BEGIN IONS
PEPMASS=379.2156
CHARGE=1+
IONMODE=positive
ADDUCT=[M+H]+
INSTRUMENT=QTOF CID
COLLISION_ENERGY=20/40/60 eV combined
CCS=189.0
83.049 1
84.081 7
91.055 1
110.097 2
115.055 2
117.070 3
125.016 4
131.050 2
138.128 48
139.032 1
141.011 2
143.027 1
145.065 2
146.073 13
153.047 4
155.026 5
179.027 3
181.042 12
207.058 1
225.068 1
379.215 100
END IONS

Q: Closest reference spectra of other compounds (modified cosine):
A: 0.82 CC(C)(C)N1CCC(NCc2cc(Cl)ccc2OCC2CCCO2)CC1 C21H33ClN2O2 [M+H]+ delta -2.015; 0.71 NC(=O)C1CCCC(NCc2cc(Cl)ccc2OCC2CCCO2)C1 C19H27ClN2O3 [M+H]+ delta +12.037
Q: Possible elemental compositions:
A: C14H30F4N4OS (+1.8 ppm), C17H24F2N8 (-2.3 ppm), C21H31ClN2O2 (+2.4 ppm), C16H32Cl2N6 (+4.7 ppm), C18H35ClN2O2S (-6.5 ppm); 50 CHNOPSFCl formulas within 10 ppm
Q: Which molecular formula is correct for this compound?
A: C21H31ClN2O2
Q: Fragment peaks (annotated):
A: 181.042 C10H10ClO+, 138.128 C9H16N+, 84.081 C5H10N+
Q: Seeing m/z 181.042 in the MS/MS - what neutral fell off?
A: C11H22N2O
Q: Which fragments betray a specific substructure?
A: 125.016 = chlorobenzyl, 84.081 = tetrahydropyridinium (piperidine type)
Q: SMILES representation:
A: Clc1ccc(OCC2CCCO2)c(CNC2CCN(CC3CC3)CC2)c1
